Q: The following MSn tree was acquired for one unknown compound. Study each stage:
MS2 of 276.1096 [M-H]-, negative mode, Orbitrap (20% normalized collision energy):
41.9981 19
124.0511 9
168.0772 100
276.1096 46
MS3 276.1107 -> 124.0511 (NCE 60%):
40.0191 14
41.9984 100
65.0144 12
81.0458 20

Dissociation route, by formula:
C12H14N5O3- -(C7H8N2O2)-> C5H6N3O-
Molecular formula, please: C12H15N5O3. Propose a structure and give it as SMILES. O=C(Cc1ccn[nH]1)N1CCC(c2n[nH]c(=O)o2)CC1.
